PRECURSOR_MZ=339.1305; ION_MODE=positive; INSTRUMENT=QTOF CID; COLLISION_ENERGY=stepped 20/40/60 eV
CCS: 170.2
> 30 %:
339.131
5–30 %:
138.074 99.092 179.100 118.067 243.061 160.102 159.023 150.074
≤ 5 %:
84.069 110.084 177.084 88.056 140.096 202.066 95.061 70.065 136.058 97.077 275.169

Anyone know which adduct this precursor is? [M+H]+. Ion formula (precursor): C12H21F2N4O3S+. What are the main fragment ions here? 243.061 C7H13F2N2O3S+, 179.100 C7H13F2N2O+, 138.074 C5H10F2NO+, 118.067 C5H9FNO+, 99.092 C5H11N2+. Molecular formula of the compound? C12H20F2N4O3S. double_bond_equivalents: 4. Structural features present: alcohol; tertiary amine; sulfonamide; piperazine; imidazole. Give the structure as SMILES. Cc1nc(S(=O)(=O)N2CCN(CC(F)(F)CO)CC2)cn1C.
